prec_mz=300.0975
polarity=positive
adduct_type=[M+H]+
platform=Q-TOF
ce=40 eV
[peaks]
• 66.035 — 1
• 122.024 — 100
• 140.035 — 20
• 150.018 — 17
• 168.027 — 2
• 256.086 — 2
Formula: C15H13N3O4
Groups: carboxylic acid; amide; benzene ring; pyridine
Smiles: NC(=O)C(NC(=O)c1ccnc(C(=O)O)c1)c1ccccc1
